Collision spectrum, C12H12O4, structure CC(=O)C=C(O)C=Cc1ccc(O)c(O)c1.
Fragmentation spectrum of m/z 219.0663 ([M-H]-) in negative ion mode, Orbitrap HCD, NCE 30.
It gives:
# TALL [>30%]
135.0452 [C8H7O2-]
# MEDIUM [5-30%]
161.0246, 177.0560 [C10H9O3-], 219.0668 [C12H11O4-]
